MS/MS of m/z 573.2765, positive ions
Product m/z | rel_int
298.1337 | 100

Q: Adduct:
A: [2M+Na]+
Q: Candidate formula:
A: C15H18FN3O
Q: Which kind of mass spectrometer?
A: Bruker timsTOF Pro 2
Q: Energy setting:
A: 20 eV
Q: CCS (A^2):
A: 232.9
